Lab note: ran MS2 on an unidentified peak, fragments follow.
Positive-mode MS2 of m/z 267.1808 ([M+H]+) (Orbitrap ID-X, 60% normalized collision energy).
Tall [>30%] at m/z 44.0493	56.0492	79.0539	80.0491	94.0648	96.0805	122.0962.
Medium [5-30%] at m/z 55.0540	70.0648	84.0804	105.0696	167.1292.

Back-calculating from [M+H]+, 267.1808 - 1.0073 yields a neutral mass of 266.1735 Da.
We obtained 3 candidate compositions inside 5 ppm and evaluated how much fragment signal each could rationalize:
C8H23ClN8 +0.4 ppm, 30%
C12H26O6 +2.2 ppm, 0%
C13H22N4O2 -2.8 ppm, 96%
Chosen: C13H22N4O2. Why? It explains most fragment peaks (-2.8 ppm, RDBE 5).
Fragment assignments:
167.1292 C8H15N4+, loss of a Boc group, as isobutene + CO2 (C5H8O2)
122.0962 C8H12N+, loss of C5H11N3O2
96.0805 C6H10N+, loss of C7H13N3O2
94.0648 C6H8N+, loss of C7H15N3O2
80.0491 C5H6N+, loss of C8H17N3O2
79.0539 C6H7+, loss of C7H16N4O2
70.0648 C4H8N+, loss of C9H15N3O2
56.0492 C3H6N+, loss of C10H17N3O2
44.0493 C2H6N+, loss of C11H17N3O2
Proposed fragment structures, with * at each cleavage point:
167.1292 *N1CCCCC(c2cn[nH]n2)C1
96.0805 *C1CCCCN(*)C1
94.0648 *C1CCCCN(*)C1
ID: CC(C)(C)OC(=O)N1CCCCC(c2cn[nH]n2)C1  FORMULA: C13H22N4O2
